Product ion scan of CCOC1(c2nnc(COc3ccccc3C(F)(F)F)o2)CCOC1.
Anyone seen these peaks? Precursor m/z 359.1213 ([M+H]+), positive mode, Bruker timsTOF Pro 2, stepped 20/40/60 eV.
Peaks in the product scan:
313.0802 100 (C14H12F3N2O3+) | 124.0637 48 (C6H8N2O+) | 150.0356 31 | 152.0587 19 | 285.0848 14 (C13H12F3N2O2+) | 97.0286 11 (C5H5O2+) | 69.0336 11 (C4H5O+) | 293.0733 11 (C14H11F2N2O3+) | 123.0558 10 (C6H7N2O+) | 87.0441 9 (C4H7O2+) | 151.0459 8 | 127.0358 7 (C7H5F2+) | 200.0322 6 | 95.0606 6 (C5H7N2+) | 115.0757 6 (C6H11O2+) | 152.0316 6
